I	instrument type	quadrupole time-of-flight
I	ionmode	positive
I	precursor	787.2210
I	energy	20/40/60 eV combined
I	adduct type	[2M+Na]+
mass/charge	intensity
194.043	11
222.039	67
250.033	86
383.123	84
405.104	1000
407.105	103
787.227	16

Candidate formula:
C21H19FN2O2S
Which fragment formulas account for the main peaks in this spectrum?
405.104 C21H19FN2NaO2S+; 250.033 C12H9FNO2S+
Enter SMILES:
c1(F)ccc(-c2c(C)sc(=O)n2CC(=O)N2CCCc3ccccc32)cc1
